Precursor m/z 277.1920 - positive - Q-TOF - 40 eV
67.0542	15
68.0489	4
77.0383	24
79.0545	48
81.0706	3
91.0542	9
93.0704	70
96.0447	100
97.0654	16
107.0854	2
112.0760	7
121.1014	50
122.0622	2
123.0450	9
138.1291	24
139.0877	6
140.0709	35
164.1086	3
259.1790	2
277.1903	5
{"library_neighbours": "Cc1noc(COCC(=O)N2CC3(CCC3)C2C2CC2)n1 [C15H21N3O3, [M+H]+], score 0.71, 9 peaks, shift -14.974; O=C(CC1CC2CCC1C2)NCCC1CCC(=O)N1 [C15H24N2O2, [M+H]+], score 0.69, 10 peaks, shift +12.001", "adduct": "[M+H]+", "candidate_formulas": "C9H24N8S (+0.9 ppm), C15H29ClO2 (-3.2 ppm), C16H24N2O2 (+3.4 ppm), C13H28N2O2S (-8.8 ppm), C9H21FN8O (+9.0 ppm); 9 CHNOPSFCl formulas within 10 ppm", "formula": "C16H24N2O2", "name": "N-({bicyclo[2.2.2]oct-5-en-2-yl}methyl)-2-(6-oxopiperidin-3-yl)acetamide", "smiles": "O=C1CCC(CC(=O)NCC2CC3C=CC2CC3)CN1"}
